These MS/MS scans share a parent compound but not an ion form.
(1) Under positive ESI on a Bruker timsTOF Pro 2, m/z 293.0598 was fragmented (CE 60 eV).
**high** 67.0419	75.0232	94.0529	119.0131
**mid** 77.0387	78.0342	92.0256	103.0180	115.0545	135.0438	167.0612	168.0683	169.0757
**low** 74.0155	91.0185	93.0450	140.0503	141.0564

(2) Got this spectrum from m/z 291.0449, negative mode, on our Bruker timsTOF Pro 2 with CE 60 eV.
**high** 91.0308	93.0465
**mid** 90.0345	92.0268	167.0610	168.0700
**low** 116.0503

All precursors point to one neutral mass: 292.0525 from 293.0598 as [M+H]+, 292.0522 from 291.0449 as [M-H]-.
formula: C13H12N2O4S
fragments: from the [M-H]- precursor, 93.0465 C5H5N2-, 92.0268 C6H4O-, 91.0308 C5H3N2-
smiles: COC(=O)c1cccc(S(=O)(=O)Nc2ccccn2)c1
